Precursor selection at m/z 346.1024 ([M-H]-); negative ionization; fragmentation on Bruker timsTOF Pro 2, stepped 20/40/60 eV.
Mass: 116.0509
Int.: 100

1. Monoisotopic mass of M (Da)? 347.1092
2. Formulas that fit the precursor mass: C15H20F2NO4P (-0.4 ppm), C20H17N3OS (+1.3 ppm), C19H19ClFNO2 (+2.4 ppm), C12H27ClNO4PS (+2.8 ppm), C12H24ClFNO5P (+9.3 ppm); 79 CHNOPSFCl formulas within 10 ppm
3. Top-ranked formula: C20H17N3OS
4. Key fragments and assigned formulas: 116.0509 C8H6N-
5. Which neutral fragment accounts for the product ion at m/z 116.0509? C12H10N2OS
6. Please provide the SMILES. CC(NC(=O)Cc1ccc(C#N)cc1)c1nc(-c2ccccc2)cs1
